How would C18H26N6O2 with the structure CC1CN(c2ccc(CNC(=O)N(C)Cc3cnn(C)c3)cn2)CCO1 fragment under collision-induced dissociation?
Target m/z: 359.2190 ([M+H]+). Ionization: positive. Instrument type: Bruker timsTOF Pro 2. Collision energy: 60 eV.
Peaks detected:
92.050 (9), 95.061 (6), 105.045 (11), 106.065 (11), 107.061 (14), 119.061 (13), 120.081 (6), 132.068 (9), 133.040 (24), 133.076 (21), 134.084 (62), 147.092 (8), 150.066 (6), 162.067 (13), 174.067 (23), 176.082 (100), 190.098 (19), 191.118 (6), 216.114 (7), 234.124 (9)
Collision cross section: 182.9
